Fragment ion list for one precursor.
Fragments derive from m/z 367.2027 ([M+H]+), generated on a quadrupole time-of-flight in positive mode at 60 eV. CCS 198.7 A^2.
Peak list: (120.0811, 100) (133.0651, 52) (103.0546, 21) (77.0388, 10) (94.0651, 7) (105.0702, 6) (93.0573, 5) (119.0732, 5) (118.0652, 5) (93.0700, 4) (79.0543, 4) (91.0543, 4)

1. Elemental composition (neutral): C22H26N2O3
2. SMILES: O=C(Cc1ccc2c(c1)CCO2)Nc1ccc(CCN2CCOCC2)cc1
